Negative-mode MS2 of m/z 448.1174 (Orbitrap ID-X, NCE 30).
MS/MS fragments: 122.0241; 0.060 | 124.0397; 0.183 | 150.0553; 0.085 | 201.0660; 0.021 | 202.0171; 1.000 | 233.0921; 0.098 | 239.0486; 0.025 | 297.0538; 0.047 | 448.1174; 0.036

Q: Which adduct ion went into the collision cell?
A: [M-H]-
Q: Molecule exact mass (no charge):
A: 449.1257
Q: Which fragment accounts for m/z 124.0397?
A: C6H6NO2-
Q: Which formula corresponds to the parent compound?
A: C20H23N3O7S
Q: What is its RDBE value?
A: 11
Q: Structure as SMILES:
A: COC(=O)c1cc(S(=O)(=O)N2CCCC2C(=O)Nc2ccc3c(c2)OCCO3)cn1C
